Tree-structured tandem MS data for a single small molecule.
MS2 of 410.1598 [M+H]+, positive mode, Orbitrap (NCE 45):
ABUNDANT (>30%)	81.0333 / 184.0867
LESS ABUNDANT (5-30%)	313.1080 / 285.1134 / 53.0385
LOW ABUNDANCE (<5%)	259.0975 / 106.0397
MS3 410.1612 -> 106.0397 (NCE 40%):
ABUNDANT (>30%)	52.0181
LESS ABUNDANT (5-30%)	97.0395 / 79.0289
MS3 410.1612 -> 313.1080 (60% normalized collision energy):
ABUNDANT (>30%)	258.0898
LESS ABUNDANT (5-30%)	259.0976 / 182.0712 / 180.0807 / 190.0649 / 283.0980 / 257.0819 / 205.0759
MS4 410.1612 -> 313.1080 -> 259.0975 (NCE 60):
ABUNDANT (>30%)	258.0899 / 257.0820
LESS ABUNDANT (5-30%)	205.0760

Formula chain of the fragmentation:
C24H20N5O2+ -(C5H7NO)-> C19H13N4O+
Formula	C24H19N5O2
Name	N-[(FURAN-2-YL)METHYL]-3-({2-PHENYLIMIDAZO[1,2-A]PYRAZIN-3-YL}AMINO)BENZAMIDE
Smiles	O=C(NCc1ccco1)c1cccc(Nc2c(-c3ccccc3)nc3cnccn23)c1
